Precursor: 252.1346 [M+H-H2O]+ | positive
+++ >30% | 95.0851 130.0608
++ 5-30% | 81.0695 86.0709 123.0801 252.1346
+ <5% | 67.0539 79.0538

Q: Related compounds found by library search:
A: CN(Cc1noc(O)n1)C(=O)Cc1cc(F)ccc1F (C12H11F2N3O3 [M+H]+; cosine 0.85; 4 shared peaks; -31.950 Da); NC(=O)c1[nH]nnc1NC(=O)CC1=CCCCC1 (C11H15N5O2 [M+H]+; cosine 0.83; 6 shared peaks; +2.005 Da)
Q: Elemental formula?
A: C12H19N3O4
Q: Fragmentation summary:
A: 130.0608 C4H8N3O2+; 95.0851 C7H11+; 86.0709 C3H8N3+
Q: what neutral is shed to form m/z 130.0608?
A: C8H10O
Q: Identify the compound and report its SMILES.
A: O=C(CC1(O)CCCCC1)NCCc1nc(=O)o[nH]1
Q: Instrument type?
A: Orbitrap ID-X
Q: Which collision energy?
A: NCE 20
